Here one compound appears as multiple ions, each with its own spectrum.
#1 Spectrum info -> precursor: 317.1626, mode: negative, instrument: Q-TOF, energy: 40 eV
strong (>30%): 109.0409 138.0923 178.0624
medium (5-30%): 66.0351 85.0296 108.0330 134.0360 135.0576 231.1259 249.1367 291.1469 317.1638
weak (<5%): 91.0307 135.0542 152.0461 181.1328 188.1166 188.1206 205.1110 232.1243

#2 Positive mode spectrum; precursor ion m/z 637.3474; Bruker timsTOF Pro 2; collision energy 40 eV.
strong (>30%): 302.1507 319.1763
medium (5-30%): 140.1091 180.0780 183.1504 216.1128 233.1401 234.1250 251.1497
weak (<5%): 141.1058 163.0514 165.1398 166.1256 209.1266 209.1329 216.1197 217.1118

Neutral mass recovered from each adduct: 318.1699 from 317.1626 as [M-H]-; 318.1701 from 637.3474 as [2M+H]+.
FORMULA: C16H22N4O3
FRAGMENTS: from the [M-H]- precursor, 249.1367 C12H17N4O2-; 231.1259 C12H15N4O-; 178.0624 C8H8N3O2-; 138.0923 C8H12NO-; 109.0409 C5H5N2O-
SMILES: CC1(C)CN(C(=O)C2CC2)CCN1C(=O)c1cc(C(N)=O)c[nH]1
NAME: 5-(4-cyclopropanecarbonyl-2,2-dimethylpiperazine-1-carbonyl)-1H-pyrrole-3-carboxamide
